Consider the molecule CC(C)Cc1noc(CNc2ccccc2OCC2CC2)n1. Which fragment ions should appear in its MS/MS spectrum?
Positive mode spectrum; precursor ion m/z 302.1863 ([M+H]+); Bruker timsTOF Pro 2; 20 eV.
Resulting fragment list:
m/z=176.107, height=100
m/z=122.060, height=16
m/z=134.060, height=11
m/z=148.076, height=6
m/z=181.134, height=4
m/z=302.187, height=4
m/z=204.076, height=3
m/z=174.092, height=2
CCS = 174.9
